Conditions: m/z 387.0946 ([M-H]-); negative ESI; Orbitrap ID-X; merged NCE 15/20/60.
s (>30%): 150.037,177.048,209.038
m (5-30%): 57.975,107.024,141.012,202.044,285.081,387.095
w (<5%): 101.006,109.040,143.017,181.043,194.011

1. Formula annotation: C18H20N4O2S2
2. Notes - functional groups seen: amide, nitrile, thioether, thiophene, pyrimidine
3. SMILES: CCC(Sc1nc(=O)cc(C)[nH]1)C(=O)Nc1sc2c(c1C#N)CCCC2
